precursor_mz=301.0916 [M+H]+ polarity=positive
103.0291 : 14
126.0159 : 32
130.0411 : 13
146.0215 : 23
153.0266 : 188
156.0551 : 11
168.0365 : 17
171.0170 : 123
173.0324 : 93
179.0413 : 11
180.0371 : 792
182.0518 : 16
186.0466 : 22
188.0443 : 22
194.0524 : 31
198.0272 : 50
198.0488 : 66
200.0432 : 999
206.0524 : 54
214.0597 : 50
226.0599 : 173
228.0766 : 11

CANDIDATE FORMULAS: C10H16F3N2O3P (-2.5 ppm), C12H11F3N4O2 (+3.0 ppm), C12H20ClF2O2P (-4.8 ppm), C9H20N2O5S2 (+9.9 ppm), C10H19F2N2O2PS (-9.9 ppm); 47 CHNOPSFCl formulas within 10 ppm
FORMULA: C12H11F3N4O2
PRECURSOR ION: C12H12F3N4O2+
SMILES: N#Cc1ccc(C(F)(F)F)nc1N1CC(OCC(N)=O)C1
INSTRUMENT: Bruker timsTOF Pro 2
COLLISION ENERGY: 40 eV
